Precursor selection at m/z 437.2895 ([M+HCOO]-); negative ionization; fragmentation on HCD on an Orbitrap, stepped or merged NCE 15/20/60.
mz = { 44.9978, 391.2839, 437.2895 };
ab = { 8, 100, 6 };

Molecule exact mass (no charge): 392.2927. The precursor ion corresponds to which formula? C25H41O6-. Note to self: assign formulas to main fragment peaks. 391.2839 C24H39O4-, 44.9978 CHO2-. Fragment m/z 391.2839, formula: C24H39O4-. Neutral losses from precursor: CH2O2 (formic acid from the adduct) to 391.2839. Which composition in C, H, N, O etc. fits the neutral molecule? C24H40O4. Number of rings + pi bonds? 5. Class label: Bile acids, alcohols and derivatives. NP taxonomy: Terpenoids > Steroids > Cholane steroids. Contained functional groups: carboxylic acid, alcohol, steroid-type tetracycle. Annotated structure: CC(CCC(=O)O)C1CCC2C3CC(O)C4CC(O)CCC4(C)C3CCC12C. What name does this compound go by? Hyodeoxycholic acid. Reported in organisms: Mus musculus, Ginkgo biloba.
